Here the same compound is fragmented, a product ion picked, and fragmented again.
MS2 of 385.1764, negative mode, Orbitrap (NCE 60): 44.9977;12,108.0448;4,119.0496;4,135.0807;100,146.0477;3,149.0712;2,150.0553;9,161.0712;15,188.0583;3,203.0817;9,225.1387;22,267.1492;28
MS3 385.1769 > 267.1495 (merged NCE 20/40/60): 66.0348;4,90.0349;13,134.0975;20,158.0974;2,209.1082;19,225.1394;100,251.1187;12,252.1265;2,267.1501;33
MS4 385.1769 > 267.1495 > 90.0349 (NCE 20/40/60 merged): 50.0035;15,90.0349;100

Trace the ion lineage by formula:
C21H25N2O5- -(C4H6O4)-> C17H19N2O- -(C11H15NO)-> C6H4N-
Question: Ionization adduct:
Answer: [M+HCOO]-
Question: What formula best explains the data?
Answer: C20H24N2O3
Question: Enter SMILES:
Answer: CC(=O)Nc1cccc(NC(=O)C(C)Oc2ccc(C(C)C)cc2)c1
